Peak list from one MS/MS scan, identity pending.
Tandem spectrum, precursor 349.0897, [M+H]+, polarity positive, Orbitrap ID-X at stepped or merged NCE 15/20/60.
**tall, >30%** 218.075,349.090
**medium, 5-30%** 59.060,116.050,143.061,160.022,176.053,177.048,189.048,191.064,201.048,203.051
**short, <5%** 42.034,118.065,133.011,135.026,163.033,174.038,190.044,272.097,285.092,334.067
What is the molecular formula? C14H16N6OS2
2D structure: C[S+]([O-])c1nncn1Cc1nc(N)c2c3c(sc2n1)CCCC3
